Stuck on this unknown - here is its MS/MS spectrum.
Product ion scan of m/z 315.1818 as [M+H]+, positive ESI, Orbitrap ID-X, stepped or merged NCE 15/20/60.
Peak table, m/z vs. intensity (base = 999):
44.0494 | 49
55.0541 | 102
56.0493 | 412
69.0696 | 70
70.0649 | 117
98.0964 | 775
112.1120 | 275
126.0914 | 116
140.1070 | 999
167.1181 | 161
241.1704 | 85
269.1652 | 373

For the [M+H]+ case the neutral comes to 315.1818 - 1.0073 = 314.1745 Da.
14 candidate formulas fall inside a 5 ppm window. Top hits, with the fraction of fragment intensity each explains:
C8H24FN8O2P +0.4 ppm, 100%
C17H22N4O2 +0.8 ppm, 100%
C14H23FN4O3 -2.8 ppm, 87%
C15H27N2O3P -4.5 ppm, 87%
C12H22F4N4O +4.9 ppm, 82%
Equal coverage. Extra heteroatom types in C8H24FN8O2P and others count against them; C17H22N4O2 stands (+0.8 ppm, RDBE 9).
Interpretation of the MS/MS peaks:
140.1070 C8H14NO+, loss of C9H9N3O
126.0914 C7H12NO+, loss of C10H11N3O
112.1120 C7H14N+, loss of C10H9N3O2
98.0964 C6H12N+, loss of C11H11N3O2
70.0649 C4H8N+, loss of C13H15N3O2
56.0493 C3H6N+, loss of C14H17N3O2
55.0541 C4H7+, loss of C13H16N4O2
Annotated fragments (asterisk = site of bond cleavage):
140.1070 *CC(=O)N1CCC(C)CC1
126.0914 *C(=O)N1CCC(C)CC1
98.0964 *N1CCC(C)CC1
With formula C17H22N4O2, the structure that explains the spectrum is c1cccc(C(O)c2cn(CC(=O)N3CCC(C)CC3)nn2)c1.
